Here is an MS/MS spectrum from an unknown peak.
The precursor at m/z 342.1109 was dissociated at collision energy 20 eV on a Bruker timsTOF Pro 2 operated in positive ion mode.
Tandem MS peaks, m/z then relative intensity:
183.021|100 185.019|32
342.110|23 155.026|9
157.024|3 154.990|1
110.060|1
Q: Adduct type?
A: [M+H]+
Q: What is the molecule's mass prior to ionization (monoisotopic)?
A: 341.1030
Q: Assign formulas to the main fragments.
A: 183.021 C9H8ClO2+; 155.026 C8H8ClO+
Q: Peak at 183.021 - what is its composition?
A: C9H8ClO2+
Q: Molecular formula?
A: C16H20ClNO5
Q: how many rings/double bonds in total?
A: 7
Q: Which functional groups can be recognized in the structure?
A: carboxylic acid, amide, methoxy, benzene ring, pyrrolidine, aryl chloride
Q: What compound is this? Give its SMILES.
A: CCOc1cc(Cl)ccc1C(=O)N1CCC(COC)(C(=O)O)C1
